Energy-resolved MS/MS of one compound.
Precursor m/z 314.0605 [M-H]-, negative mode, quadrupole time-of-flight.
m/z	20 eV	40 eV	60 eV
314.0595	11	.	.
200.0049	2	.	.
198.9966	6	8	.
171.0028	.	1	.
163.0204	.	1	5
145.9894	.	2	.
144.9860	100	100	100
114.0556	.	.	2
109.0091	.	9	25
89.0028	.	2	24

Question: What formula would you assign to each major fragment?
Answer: 144.9860 C6H3ClFO-; 109.0091 C6H2FO-; 89.0028 C6HO-
Question: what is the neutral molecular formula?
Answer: C14H15ClFNO4
Question: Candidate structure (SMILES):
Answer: CC(Oc1ccc(F)cc1Cl)C(=O)N1CCCC1C(=O)O
